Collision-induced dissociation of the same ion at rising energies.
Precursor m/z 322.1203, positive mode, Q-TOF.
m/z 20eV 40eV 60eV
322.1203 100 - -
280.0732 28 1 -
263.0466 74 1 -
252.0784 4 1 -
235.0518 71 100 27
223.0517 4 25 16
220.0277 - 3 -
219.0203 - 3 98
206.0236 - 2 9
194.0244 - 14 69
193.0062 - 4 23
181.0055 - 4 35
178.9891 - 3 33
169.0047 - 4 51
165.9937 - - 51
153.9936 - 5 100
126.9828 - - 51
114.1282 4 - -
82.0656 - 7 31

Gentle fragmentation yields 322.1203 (C13H19F3N3OS+) as the main ion, while stronger fragmentation makes 153.9936 (C4H3F3NS+) the main ion.
adduct: [M+H]+
fragments: 280.0732 C10H13F3N3OS+; 263.0466 C10H10F3N2OS+; 235.0518 C9H10F3N2S+; 223.0517 C8H10F3N2S+; 219.0203 C8H6F3N2S+; 193.0062 C6H4F3N2S+; 181.0055 C5H4F3N2S+; 178.9891 C5H2F3N2S+
formula: C13H18F3N3OS
smiles: CC(C)N1C(=O)CN(c2ncc(C(F)(F)F)s2)CC1(C)C
